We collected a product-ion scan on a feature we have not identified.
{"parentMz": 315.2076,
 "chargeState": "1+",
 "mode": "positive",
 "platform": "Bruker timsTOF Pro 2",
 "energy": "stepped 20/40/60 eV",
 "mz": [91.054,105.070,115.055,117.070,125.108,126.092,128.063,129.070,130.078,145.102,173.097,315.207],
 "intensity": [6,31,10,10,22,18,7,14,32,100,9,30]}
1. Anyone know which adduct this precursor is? [M+H]+
2. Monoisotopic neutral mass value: 314.1994
3. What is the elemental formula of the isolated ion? C19H27N2O2+
4. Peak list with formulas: 145.102 C11H13+, 130.078 C10H10+, 129.070 C10H9+, 126.092 C7H12NO+, 125.108 C7H13N2+, 117.070 C9H9+, 115.055 C9H7+, 105.070 C8H9+
5. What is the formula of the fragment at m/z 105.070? C8H9+
6. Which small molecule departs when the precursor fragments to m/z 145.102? C8H14N2O2
7. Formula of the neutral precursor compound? C19H26N2O2
8. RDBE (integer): 8
9. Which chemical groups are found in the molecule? amide; lactam; benzene ring
10. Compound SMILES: Cc1cc(C)cc(C2(C(=O)NC(C)CN3CCCC3=O)CC2)c1
